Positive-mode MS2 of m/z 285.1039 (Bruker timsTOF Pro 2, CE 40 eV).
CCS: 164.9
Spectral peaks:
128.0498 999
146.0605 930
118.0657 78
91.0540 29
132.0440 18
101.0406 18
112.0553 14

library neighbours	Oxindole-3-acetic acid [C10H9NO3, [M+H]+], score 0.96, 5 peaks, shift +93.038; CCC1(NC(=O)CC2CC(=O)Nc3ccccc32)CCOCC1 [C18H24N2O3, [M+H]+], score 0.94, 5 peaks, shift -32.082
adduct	[M+H]+
candidate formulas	C16H13FN2O2 (+1.8 ppm), C14H18FO3P (-4.0 ppm), C11H19F2O4P (-8.0 ppm); 30 CHNOPSFCl formulas within 10 ppm
formula	C16H13FN2O2
fragments	146.0605 C9H8NO+; 128.0498 C9H6N+; 118.0657 C8H8N+
name	N-(2-fluorophenyl)-2-oxo-1,2,3,4-tetrahydroquinoline-4-carboxamide
smiles	c12ccccc1NC(=O)CC2C(=O)Nc1ccccc1F
